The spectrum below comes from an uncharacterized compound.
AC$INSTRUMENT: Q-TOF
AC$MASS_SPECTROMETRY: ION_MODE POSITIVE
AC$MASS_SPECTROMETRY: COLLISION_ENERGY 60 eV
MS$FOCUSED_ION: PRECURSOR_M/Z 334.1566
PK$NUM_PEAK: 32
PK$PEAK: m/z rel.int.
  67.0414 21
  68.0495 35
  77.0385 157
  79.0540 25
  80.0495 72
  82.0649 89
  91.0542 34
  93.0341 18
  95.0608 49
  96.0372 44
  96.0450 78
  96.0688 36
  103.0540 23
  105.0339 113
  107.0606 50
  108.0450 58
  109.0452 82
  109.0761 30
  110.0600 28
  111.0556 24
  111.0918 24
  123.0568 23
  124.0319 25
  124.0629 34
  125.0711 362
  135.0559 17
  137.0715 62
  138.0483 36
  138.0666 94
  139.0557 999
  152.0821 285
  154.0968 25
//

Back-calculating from [M+H]+, 334.1566 - 1.0073 yields a neutral mass of 333.1493 Da.
Elemental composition C17H20FN3O3 (+1.4 ppm, RDBE 9), picked from 46 formulas within 10 ppm.
Assign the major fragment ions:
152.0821 C7H10N3O+, loss of C10H11FO2
139.0557 C8H8FO+, loss of C9H13N3O2
125.0711 C6H9N2O+, loss of C11H12FNO2
105.0339 C7H5O+, loss of C10H16FN3O2
77.0385 C6H5+, loss of C11H16FN3O3; phenyl
Portions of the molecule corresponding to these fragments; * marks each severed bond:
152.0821 *N1CCc2c(O)nn(C)c2C1
139.0557 *Cc1ccc(OC)c(F)c1
105.0339 *c1ccc(OC)c(*)c1
In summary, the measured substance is COc1ccc(CCC(=O)N2CCc3c(O)nn(C)c3C2)cc1F, of composition C17H20FN3O3.
